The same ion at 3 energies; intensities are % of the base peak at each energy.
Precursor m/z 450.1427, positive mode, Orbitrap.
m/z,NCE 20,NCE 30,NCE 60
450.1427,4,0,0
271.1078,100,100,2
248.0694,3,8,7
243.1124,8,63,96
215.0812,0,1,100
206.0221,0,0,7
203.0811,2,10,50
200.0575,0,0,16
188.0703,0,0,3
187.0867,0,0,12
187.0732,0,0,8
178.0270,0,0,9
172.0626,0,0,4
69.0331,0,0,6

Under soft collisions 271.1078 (C15H15N2O3+) leads; under hard collisions 215.0812 (C12H11N2O2+) leads.
- Precursor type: [M+H]+
- Main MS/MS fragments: 271.1078 C15H15N2O3+, 243.1124 C14H15N2O2+, 215.0812 C12H11N2O2+, 203.0811 C11H11N2O2+, 200.0575 C11H8N2O2+, 187.0867 C11H11N2O+
- What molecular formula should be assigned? C22H19F4N3O3
- SMILES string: COc1ccc(-c2ccc(=O)n(CCCC(=O)Nc3ccc(F)c(C(F)(F)F)c3)n2)cc1
